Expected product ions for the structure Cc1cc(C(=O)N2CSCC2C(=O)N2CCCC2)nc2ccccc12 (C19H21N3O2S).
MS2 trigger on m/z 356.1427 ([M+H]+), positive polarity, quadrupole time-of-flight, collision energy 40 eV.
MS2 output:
115.0554|4
142.0661|100 C10H8N+
160.0766|5
170.0611|15 C11H8NO+
199.0876|8 C12H11N2O+
224.0951|4 C14H12N2O+
257.0754|11 C14H13N2OS+
285.0697|2 C15H13N2O2S+
Ion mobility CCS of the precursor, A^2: 183.5
